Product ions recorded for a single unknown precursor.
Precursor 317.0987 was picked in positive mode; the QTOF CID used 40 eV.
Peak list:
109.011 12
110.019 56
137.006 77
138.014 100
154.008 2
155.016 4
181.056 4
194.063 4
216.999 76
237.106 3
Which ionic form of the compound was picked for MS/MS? [M+H]+. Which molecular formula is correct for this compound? C13H20N2O3S2. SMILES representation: Cc1sc(C(=O)N2CCNC(C)C2)cc1CS(C)(=O)=O.
